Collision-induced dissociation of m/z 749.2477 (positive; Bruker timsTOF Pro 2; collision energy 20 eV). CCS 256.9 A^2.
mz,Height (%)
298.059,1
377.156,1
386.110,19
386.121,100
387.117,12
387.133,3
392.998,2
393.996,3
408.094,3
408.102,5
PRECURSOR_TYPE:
[2M+Na]+
Formula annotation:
C19H19F2NO4
Formula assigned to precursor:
C38H38F4N2NaO8+
